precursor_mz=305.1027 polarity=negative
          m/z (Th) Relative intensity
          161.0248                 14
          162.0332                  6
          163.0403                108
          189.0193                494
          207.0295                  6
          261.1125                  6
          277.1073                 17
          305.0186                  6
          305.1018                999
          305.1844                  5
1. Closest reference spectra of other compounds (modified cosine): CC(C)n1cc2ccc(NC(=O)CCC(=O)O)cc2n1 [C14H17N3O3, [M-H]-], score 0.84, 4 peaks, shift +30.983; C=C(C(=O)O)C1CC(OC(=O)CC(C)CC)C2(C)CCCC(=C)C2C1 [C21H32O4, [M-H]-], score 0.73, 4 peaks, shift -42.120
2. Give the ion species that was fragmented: [M-H]-
3. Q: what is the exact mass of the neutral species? 306.1103
4. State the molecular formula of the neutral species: C16H18O6
5. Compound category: Organic oxygen compounds > Organooxygen compounds > Carbonyl compounds
6. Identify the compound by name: 10,11-Epoxycurvularin
7. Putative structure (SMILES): CC1CCCC2OC2C(=O)c2c(O)cc(O)cc2CC(=O)O1
8. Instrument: Orbitrap ID-X
9. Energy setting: NCE 20%
